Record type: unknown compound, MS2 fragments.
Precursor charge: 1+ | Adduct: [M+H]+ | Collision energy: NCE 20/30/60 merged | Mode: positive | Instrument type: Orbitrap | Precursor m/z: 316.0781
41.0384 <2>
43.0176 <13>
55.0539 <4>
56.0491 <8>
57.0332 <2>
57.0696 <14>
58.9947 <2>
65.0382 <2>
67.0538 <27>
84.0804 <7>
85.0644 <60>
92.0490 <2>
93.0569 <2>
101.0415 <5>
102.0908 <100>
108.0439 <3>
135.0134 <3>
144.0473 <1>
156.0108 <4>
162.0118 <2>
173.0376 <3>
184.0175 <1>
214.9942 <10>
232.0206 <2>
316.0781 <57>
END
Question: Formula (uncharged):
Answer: C12H17N3O3S2
Question: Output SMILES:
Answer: NS(=O)(=O)c1ccc(NC(=S)NCC2CCCO2)cc1
